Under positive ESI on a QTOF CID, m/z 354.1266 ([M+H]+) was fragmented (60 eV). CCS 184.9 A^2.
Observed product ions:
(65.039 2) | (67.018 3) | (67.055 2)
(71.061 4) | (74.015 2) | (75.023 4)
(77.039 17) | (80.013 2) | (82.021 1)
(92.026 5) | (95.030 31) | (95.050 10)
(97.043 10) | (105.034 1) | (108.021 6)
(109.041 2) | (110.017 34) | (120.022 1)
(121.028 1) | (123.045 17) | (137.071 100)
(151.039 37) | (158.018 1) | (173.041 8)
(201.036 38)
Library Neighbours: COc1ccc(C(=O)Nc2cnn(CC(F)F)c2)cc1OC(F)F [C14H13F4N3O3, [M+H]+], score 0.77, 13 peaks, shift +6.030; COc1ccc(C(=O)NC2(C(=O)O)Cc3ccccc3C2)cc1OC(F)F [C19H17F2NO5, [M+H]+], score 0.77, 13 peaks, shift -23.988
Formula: C16H17F2N3O4
Fragments: 201.036 C9H7F2O3+, 173.041 C8H7F2O2+, 151.039 C8H7O3+, 137.071 C7H9N2O+, 123.045 C7H7O2+, 95.050 C6H7O+, 77.039 C6H5+, 75.023 C6H3+
Smiles: COc1ccc(C(=O)NCc2cc3n(n2)CCCO3)cc1OC(F)F
